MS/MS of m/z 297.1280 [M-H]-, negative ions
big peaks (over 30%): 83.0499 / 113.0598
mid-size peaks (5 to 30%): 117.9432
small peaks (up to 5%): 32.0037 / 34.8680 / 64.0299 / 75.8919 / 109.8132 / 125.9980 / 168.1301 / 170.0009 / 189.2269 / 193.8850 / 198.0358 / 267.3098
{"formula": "C14H22N2O3S", "fragments": "113.0598 C6H9O2-; 83.0499 C5H7O-", "groups": "amide; alcohol; thiazole", "smiles": "CC(C)c1ncc(C(=O)NCC2(CO)CCOCC2)s1", "instrument": "Bruker timsTOF Pro 2", "collision_energy": "60 eV", "ccs": "185.6"}
